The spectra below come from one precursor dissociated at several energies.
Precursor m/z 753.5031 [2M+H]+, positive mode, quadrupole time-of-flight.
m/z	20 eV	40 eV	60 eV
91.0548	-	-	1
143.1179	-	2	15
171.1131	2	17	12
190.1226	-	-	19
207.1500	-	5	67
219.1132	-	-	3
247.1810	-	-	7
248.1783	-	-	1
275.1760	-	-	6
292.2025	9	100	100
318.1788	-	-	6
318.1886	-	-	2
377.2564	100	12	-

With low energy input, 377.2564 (C20H33N4O3+) is the prominent product ion; with high energy input, 292.2025 (C16H26N3O2+) is.
FRAGMENTS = 377.2564 C20H33N4O3+, 292.2025 C16H26N3O2+, 207.1500 C12H19N2O+, 190.1226 C12H16NO+, 171.1131 C8H15N2O2+, 143.1179 C7H15N2O+
FORMULA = C20H32N4O3
SMILES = CCCNC(=O)NC(C)(C)C(=O)NCc1ccc(C(=O)N(C)C(C)C)cc1
